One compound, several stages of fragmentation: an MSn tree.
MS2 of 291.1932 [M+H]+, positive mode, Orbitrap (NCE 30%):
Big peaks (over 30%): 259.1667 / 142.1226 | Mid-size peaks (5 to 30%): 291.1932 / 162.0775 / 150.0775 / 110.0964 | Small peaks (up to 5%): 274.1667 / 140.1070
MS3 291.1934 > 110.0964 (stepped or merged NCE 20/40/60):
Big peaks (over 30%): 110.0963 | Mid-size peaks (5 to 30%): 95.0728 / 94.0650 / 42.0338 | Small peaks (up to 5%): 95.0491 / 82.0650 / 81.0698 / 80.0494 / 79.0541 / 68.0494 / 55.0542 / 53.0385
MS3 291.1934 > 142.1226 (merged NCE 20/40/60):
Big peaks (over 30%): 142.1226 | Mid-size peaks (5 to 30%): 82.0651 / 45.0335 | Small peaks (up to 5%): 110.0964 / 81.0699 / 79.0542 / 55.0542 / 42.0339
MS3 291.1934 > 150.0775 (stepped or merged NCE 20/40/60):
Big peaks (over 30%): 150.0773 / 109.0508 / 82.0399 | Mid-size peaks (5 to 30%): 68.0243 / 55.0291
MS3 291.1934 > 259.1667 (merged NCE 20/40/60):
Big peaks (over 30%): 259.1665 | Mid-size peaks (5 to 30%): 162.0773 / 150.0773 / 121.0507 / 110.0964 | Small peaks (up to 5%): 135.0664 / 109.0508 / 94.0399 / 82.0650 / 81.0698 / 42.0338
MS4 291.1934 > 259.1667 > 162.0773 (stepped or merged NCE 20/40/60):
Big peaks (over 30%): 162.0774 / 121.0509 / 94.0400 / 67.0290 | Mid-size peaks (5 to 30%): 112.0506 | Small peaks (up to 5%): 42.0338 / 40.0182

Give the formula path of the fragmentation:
C14H23N6O+ -(C7H11N5O)-> C7H12N+
C14H23N6O+ -(C6H7N5)-> C8H16NO+
C14H23N6O+ -(C8H15NO)-> C6H8N5+
C14H23N6O+ -(CH4O)-> C13H19N6+ -(C6H11N)-> C7H8N5+
1. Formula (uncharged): C14H22N6O
2. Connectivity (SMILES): COCC1(CNc2nccn3c(C)nnc23)CCNCC1
